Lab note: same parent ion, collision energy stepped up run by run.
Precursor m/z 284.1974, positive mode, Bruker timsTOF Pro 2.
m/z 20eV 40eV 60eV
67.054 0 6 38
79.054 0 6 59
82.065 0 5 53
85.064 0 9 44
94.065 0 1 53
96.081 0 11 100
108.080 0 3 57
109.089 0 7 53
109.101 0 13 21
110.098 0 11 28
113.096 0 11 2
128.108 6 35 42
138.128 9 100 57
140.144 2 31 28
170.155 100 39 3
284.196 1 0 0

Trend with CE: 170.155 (C10H20NO+) dominant early, 96.081 (C6H10N+) dominant late.
Ion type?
[M+H]+
Annotated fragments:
170.155 C10H20NO+, 140.144 C9H18N+, 138.128 C9H16N+, 128.108 C7H14NO+, 113.096 C7H13O+, 110.098 C7H12N+, 109.101 C8H13+, 109.089 C7H11N+
Neutral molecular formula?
C14H25N3O3
Please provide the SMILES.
CCCC1(COC)CCCN1Cc1nc(COC)no1
